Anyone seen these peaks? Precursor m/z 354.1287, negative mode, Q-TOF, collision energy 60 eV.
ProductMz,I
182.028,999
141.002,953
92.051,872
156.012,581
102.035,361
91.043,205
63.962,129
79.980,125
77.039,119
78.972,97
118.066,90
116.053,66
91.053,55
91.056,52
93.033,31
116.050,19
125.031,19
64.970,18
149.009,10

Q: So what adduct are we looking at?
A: [M-H]-
Q: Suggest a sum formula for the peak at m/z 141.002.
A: C6H5O2S-
Q: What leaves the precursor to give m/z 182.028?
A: C11H12N2
Q: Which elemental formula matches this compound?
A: C19H21N3O2S
Q: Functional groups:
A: tertiary amine, nitrile, sulfonamide, benzene ring, piperidine
Q: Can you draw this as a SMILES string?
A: N#Cc1cccc(CN2CCC(NS(=O)(=O)c3ccccc3)CC2)c1
Q: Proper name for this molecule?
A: N-{1-[(3-cyanophenyl)methyl]piperidin-4-yl}benzenesulfonamide
